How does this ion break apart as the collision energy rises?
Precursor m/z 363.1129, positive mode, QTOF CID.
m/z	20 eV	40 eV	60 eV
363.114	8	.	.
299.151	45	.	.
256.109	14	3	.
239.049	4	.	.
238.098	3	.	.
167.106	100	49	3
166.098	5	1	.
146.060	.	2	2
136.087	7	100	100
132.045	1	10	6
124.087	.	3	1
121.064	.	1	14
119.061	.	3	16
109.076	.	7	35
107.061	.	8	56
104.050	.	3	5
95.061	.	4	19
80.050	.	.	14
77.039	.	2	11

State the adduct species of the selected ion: [M+H]+. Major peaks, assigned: 136.087 C7H10N3+; 132.045 C8H6NO+; 119.061 C7H7N2+; 109.076 C6H9N2+; 107.061 C6H7N2+; 95.061 C5H7N2+; 80.050 C5H6N+; 77.039 C6H5+. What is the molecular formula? C16H18N4O4S. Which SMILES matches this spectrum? Cn1cc(C2CN(S(=O)(=O)Cc3noc4ccccc34)CCO2)cn1.
